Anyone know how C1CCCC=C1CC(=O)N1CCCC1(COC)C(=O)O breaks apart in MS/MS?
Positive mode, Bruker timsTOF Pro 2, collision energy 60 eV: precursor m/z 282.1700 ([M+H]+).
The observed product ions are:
#m/z	I(rel)	ion
67.0421	0.09	C4H5N+
67.0546	0.14	C5H7+
77.0391	0.08	C6H5+
80.0500	0.10	C5H6N+
82.0655	1.00	C5H8N+
85.0652	0.09	C5H9O+
93.0703	0.17	C7H9+
95.0859	0.45	C7H11+
100.0759	0.10	C5H10NO+
110.0604	0.20	C6H8NO+
114.0917	0.62	C6H12NO+
128.0712	0.07	C6H10NO2+
